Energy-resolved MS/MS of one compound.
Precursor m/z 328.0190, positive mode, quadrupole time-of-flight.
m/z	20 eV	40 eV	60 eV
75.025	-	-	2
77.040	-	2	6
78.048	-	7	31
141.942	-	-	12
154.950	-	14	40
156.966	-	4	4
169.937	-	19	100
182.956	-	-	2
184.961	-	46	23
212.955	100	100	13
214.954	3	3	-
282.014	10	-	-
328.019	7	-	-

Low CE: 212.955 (C8H6BrO2+) most intense. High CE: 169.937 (C6H3BrO+) most intense.
{"adduct": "[M+H]+", "fragments": "282.014 C12H13BrNO2+; 212.955 C8H6BrO2+; 184.961 C7H6BrO+; 169.937 C6H3BrO+; 154.950 C6H4Br+; 141.942 C5H3Br+; 78.048 C6H6+", "formula": "C13H14BrNO4", "smiles": "COc1ccc(Br)c(C(=O)N2CCCC2C(=O)O)c1"}
